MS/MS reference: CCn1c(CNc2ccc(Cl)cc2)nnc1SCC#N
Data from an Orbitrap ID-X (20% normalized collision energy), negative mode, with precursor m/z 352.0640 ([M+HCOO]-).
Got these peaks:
productMz = [44.9977, 71.9908, 140.0281, 278.0262, 279.0467, 306.0576]
I = [40, 25, 3, 33, 3, 100]
